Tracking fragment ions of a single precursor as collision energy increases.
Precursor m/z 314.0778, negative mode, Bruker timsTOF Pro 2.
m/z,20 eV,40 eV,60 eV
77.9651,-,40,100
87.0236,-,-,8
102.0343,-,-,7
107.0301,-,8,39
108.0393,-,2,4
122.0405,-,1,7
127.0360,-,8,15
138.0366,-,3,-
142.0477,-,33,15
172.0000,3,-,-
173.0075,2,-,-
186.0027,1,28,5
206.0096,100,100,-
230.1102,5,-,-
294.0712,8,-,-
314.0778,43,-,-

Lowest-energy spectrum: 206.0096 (C7H6F2NO2S-) on top. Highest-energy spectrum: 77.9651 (NO2S-) on top.
adduct	[M-H]-
formula	C13H15F2N3O2S
smiles	Cc1cc(F)c(S(=O)(=O)NCc2cnn(C)c2C)cc1F
